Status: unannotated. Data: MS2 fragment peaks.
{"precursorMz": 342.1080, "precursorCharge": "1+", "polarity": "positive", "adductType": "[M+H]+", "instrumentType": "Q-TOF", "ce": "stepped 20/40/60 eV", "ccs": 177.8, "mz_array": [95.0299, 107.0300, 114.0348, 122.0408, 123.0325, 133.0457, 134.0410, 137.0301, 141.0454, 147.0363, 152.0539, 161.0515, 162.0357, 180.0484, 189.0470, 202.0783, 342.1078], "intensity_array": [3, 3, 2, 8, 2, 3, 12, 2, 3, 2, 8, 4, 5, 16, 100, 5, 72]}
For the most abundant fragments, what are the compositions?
202.0783 C11H9FN3+; 180.0484 C9H10NOS+; 161.0515 C9H6FN2+
Anyone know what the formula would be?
C18H16FN3OS
What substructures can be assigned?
amide; thioether; benzene ring; pyrazole; aryl fluoride
Deduced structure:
CSc1cccc(N(C)C(=O)c2cnn(-c3ccccc3F)c2)c1
Identified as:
1-(2-fluorophenyl)-N-methyl-N-[3-(methylsulfanyl)phenyl]-1H-pyrazole-4-carboxamide
